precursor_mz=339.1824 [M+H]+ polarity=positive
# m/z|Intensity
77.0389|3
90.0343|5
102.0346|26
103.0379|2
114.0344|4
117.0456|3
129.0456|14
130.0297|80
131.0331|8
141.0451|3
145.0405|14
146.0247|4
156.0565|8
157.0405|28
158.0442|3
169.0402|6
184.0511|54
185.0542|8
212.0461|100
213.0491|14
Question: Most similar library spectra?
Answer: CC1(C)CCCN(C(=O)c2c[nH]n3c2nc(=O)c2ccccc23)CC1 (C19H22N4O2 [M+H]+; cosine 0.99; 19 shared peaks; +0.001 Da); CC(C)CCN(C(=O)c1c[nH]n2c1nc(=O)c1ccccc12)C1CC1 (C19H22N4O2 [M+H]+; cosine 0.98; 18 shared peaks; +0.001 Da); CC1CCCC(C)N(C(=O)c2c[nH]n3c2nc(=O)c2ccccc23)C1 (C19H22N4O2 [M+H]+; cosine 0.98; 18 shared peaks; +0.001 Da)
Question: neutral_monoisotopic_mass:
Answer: 338.1743
Question: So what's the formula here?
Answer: C19H22N4O2
Question: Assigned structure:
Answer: CC1CC1CN(C(=O)c1c[nH]n2c1nc(=O)c1ccccc12)C(C)C
Question: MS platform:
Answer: Bruker timsTOF Pro 2
Question: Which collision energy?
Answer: 60 eV
Question: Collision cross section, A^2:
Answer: 180.7
